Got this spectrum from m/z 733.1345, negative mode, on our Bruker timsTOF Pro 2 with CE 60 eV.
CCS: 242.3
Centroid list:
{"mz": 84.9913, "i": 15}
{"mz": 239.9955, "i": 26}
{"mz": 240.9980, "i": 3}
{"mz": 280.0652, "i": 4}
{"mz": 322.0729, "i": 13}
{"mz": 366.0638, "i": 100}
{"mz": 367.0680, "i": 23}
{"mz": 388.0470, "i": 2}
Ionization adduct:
[2M-H]-
Formula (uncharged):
C14H16F3NO5S
Compound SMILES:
c1ccc(S(=O)(=O)NC2CCC(C(=O)O)CC2)c(OC(F)(F)F)c1
